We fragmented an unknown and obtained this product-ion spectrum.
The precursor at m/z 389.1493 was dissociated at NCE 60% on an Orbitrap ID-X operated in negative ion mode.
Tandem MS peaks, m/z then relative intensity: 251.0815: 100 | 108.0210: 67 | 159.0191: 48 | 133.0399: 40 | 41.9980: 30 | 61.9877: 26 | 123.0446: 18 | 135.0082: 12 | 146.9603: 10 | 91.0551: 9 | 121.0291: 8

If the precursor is [M-H]-, then M = 389.1493 + 1.0073 = 390.1566 Da.
Q: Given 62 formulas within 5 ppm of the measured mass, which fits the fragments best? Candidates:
C16H19FN8O3 +0.4 ppm, 97%
C17H23N6O3P -0.9 ppm, 97%
C18H23ClN6O2 -1.3 ppm, 90%
C13H20F2N8O4 -2.5 ppm, 97%
C23H22N2O4 -3.5 ppm, 97%
Tied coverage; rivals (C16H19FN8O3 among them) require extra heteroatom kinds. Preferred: C23H22N2O4, -3.5 ppm, RDBE 14.
Major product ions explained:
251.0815 C15H11N2O2-, loss of C8H10O2
159.0191 C8H3N2O2-, loss of C15H18O2
133.0399 C7H5N2O-, loss of C16H16O3
123.0446 C7H7O2-, loss of C16H14N2O2
121.0291 C7H5O2-, loss of C16H16N2O2
91.0551 C7H7-, loss of C16H14N2O4
41.9980 CNO-, loss of C22H21NO3; cyanate
Annotated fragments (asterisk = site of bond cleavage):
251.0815 *C(=O)Nc1cccc(NC(=O)c2ccccc2C)c1
159.0191 *C(=O)Nc1cccc(NC(*)=O)c1
91.0551 *c1ccccc1C
Answer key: 2,6-dimethoxy-N-{3-[(2-methylbenzoyl)amino]phenyl}benzamide (C23H22N2O4); SMILES COc1cccc(OC)c1C(=O)Nc1cccc(NC(=O)c2ccccc2C)c1
